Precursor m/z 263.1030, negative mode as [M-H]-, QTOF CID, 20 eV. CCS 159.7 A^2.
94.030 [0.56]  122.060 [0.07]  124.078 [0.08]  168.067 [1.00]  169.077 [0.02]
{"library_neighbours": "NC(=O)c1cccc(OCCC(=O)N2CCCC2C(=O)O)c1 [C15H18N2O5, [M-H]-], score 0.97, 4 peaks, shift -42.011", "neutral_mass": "264.1110", "candidate_formulas": "C13H16N2O4 (-2.8 ppm), C12H19F2O2P (+4.6 ppm), C16H18ClF (+8.2 ppm), C9H20N4OS2 (+9.2 ppm); 19 CHNOPSFCl formulas within 10 ppm", "formula": "C13H16N2O4", "fragments": "168.067 C8H10NO3-, 124.078 C7H10NO-, 94.030 C5H4NO-", "smiles": "OC(=O)C1CCCN1C(=O)CCn1ccccc1=O"}
